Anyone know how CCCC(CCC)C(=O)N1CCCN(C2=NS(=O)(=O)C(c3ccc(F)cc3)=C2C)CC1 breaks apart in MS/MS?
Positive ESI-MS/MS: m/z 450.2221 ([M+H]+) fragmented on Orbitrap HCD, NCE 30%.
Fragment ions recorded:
57.069 73 = C4H9+; 99.091 2 = C5H11N2+; 99.116 10 = C7H15+; 281.076 3 = C13H14FN2O2S+; 324.118 100 = C15H19FN3O2S+
